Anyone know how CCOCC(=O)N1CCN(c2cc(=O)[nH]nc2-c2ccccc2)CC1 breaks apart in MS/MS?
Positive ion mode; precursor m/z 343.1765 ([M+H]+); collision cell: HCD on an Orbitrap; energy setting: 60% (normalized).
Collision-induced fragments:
**abundant (> 30 %)** 257.139	214.097	199.074	121.028	98.083	72.080	70.065	59.049	58.065
**less abundant (5–30 %)** 212.082	56.049	44.049
